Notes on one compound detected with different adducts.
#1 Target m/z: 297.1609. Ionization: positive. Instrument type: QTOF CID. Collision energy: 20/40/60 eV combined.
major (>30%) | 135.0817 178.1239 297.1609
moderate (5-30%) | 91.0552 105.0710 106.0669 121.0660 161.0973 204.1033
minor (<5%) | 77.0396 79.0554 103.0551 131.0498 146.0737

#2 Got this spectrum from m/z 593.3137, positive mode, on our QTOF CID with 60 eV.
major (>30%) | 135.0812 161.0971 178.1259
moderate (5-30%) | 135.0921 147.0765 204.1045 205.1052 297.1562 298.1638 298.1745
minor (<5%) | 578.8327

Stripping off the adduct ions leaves 296.1536 from 297.1609 as [M+H]+, 296.1532 from 593.3137 as [2M+H]+.
FORMULA: C18H20N2O2
FRAGMENTS: from the [2M+H]+ precursor, 161.0971 C11H13O+; 135.0921 C8H11N2+; 135.0812 C9H11O+
SMILES: COc1ccc2c(c1)CCCN(C(=O)Nc1ccccc1)C2
